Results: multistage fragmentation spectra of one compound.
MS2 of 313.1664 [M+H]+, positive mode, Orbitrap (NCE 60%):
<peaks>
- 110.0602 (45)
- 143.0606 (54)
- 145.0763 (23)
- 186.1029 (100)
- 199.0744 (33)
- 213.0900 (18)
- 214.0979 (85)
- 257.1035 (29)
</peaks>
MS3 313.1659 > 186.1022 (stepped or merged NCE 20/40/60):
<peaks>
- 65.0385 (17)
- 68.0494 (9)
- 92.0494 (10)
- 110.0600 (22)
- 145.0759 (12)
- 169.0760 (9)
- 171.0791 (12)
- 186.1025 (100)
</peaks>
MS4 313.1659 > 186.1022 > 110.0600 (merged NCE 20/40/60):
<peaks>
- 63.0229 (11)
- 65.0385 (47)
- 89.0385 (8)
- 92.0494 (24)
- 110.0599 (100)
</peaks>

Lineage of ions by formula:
C17H21N4O2+ -(C6H9NO2)-> C11H12N3+
formula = C17H20N4O2
smiles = CCC(C)NC(=O)c1cc2c(=O)n3cccc(C)c3nc2n1C
